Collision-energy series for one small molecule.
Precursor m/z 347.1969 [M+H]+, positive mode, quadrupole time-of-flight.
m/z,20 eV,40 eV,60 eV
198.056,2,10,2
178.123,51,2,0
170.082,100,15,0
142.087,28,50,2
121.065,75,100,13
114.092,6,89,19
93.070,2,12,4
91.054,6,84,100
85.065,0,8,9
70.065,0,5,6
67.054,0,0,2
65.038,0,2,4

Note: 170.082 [C8H12NO3+] is the top peak at low CE, replaced by 91.054 [C7H7+] once the energy is high.
fragments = 178.123 C11H16NO+; 170.082 C8H12NO3+; 142.087 C7H12NO2+; 121.065 C8H9O+; 114.092 C6H12NO+; 93.070 C7H9+; 91.054 C7H7+
formula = C19H26N2O4
smiles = COc1ccccc1CN(C(=O)CN1CCCCC(O)C1=O)C1CC1
